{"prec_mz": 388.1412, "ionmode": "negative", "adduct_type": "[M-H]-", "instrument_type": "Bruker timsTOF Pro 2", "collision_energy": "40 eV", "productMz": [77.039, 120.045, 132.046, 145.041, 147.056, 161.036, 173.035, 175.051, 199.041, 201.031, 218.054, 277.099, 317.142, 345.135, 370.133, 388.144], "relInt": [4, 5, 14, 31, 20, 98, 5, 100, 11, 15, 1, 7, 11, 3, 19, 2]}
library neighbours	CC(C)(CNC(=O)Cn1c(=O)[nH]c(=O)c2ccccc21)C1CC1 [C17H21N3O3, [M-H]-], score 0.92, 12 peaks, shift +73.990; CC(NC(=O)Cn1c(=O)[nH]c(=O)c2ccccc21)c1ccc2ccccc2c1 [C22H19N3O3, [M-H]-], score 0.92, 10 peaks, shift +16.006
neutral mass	389.1488
candidate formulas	C21H19N5O3 (-0.8 ppm), C15H25FN5O2PS (+8.8 ppm), C18H22F3NO5 (+8.9 ppm); 103 CHNOPSFCl formulas within 10 ppm
formula	C21H19N5O3
smiles	O=C(Cn1c(=O)[nH]c(=O)c2ccccc21)NCc1ccc(Cn2ccnc2)cc1
name	2-(2,4-dioxo-1,2,3,4-tetrahydroquinazolin-1-yl)-N-({4-[(1H-imidazol-1-yl)methyl]phenyl}methyl)acetamide
